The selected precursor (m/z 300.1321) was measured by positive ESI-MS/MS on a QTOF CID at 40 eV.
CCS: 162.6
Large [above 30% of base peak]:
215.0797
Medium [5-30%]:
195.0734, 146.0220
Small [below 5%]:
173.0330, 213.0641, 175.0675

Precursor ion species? [M+H]+
Neutral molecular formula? C14H16F3N3O
Putative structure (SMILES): c1(C(F)(F)F)cccc(N2CCCC2C(=O)NC2CC2)n1
